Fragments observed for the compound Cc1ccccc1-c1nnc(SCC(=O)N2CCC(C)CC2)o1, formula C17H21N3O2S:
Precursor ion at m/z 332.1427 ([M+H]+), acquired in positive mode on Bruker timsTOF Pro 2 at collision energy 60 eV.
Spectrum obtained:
84.081  0.44
90.046  0.33
91.054  0.65
98.097  0.36
100.112  0.44
116.050  0.58
117.057  1.00
119.050  0.57
